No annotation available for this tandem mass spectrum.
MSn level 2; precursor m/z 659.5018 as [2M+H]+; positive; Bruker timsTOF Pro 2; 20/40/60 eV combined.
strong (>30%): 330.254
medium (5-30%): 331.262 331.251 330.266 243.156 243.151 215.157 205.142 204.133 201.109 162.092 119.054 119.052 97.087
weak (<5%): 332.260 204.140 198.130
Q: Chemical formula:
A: C20H31N3O
Q: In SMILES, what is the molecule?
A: CCCN(CC)Cc1ccc(C(=O)N2CCCC3CNCC32)cc1
